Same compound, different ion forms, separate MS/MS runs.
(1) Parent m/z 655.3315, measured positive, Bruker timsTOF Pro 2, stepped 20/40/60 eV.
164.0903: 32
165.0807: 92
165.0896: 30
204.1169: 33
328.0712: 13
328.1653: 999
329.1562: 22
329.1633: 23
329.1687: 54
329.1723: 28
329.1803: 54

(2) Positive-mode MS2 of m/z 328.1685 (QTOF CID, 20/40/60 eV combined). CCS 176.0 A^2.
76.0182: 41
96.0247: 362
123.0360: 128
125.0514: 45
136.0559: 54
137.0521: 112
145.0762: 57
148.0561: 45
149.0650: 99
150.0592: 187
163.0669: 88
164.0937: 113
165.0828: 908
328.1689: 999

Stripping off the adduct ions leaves 327.1621 from 655.3315 as [2M+H]+, 327.1612 from 328.1685 as [M+H]+.
Q: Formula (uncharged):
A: C16H18FN7
Q: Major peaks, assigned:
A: from the [M+H]+ precursor, 165.0828 C9H10FN2+; 164.0937 C7H10N5+; 150.0592 C8H7FN2+; 123.0360 C6H4FN2+; 96.0247 C5H3FN+
Q: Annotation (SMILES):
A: n1cccc(F)c1N1CCC(Nc2cc(CC)nc3ncnn23)C1
Q: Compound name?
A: N-{5-ethyl-[1,2,4]triazolo[1,5-a]pyrimidin-7-yl}-1-(3-fluoropyridin-2-yl)pyrrolidin-3-amine
